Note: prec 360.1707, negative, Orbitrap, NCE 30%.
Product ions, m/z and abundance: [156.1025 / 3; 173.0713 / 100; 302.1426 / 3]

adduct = [M-H]-
formula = C22H23N3O2
smiles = Cn1c(=O)ccc2ccc(NC(=O)NC3(C)CCCc4ccccc43)cc21
